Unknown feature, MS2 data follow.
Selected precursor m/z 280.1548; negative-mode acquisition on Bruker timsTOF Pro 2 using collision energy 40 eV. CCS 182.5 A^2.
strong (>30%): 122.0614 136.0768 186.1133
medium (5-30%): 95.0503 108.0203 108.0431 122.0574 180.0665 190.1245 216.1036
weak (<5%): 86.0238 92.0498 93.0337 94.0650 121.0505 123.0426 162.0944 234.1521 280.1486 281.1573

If [M-H]- is correct, the neutral compound is 280.1548 + 1.0073 = 281.1621 Da.
A 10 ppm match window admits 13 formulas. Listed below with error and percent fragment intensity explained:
C9H24N5O3P +1.4 ppm, 36%
C15H23NO4 -2.2 ppm, 93%
C8H20FN7O3 +3.2 ppm, 38%
C8H23N7O2S -4.7 ppm, 36%
C11H19N7O2 +7.3 ppm, 88%
We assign C15H23NO4, which fits the MS/MS peaks best (-2.2 ppm; RDBE = 5).
Fragment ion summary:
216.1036 C13H14NO2-, loss of C2H8O2
190.1245 C12H16NO-, loss of C3H6O3
186.1133 C9H16NO3-, loss of C6H6O
180.0665 C9H10NO3-, loss of C6H12O
136.0768 C8H10NO-, loss of C7H12O3
122.0614 C7H8NO-, loss of C8H14O3
108.0203 C6H4O2-, loss of C9H18NO2
95.0503 C6H7O-, loss of C9H15NO3
94.0650 C6H8N-, loss of C9H14O4
Which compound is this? 1-(cyclopent-3-ene-1-amido)-3-ethoxy-2,2-dimethylcyclobutane-1-carboxylic acid, C15H23NO4, SMILES CCOC1CC(NC(=O)C2CC=CC2)(C(=O)O)C1(C)C.
Note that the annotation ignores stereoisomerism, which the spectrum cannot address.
